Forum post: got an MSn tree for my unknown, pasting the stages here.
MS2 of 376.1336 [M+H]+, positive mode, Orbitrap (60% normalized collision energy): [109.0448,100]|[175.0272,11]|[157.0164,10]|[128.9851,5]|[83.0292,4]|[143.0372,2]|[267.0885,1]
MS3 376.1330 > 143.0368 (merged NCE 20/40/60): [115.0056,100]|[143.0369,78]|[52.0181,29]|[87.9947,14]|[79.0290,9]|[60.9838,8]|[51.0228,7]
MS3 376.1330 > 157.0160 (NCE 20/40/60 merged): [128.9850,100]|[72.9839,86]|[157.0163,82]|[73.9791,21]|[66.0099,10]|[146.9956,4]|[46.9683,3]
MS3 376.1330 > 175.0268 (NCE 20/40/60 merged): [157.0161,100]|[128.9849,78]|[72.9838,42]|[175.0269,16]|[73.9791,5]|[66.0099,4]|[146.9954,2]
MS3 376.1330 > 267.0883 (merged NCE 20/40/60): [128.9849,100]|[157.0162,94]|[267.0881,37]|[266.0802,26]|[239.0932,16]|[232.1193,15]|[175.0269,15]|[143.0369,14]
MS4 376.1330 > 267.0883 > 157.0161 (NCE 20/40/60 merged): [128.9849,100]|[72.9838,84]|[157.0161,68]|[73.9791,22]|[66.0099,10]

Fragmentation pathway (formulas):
C18H20ClFN5O+ -(C12H14FN3)-> C6H6ClN2O+
C18H20ClFN5O+ -(C7H6F)-> C11H14ClN5O+ -(C5H8N3)-> C6H6ClN2O+
formula: C18H19ClFN5O
smiles: CCn1cc(Cl)c(C(=O)Nc2c(C)nn(Cc3cccc(F)c3)c2C)n1
